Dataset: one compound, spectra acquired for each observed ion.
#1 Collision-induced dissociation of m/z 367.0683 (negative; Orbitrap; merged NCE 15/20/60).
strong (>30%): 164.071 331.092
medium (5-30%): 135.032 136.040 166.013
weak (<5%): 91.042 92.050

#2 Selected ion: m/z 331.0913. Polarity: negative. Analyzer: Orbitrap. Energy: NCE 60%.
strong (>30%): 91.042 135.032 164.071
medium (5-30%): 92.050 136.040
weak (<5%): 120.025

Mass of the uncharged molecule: 332.0989 from 367.0683 as [M+Cl]-; 332.0986 from 331.0913 as [M-H]-.
- What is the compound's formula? C17H17FN2O2S
- Fragmentation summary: from the [M+Cl]- precursor, 331.092 C17H16FN2O2S-; 166.013 C8H5FNS-; 164.071 C9H10NO2-; 91.042 C6H5N-
- Can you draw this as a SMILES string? O=C(OCC)c1ccc(NC(=S)NCc2ccc(F)cc2)cc1
- Identify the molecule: ethyl 4-({[(4-fluorobenzyl)amino]carbothioyl}amino)benzoate
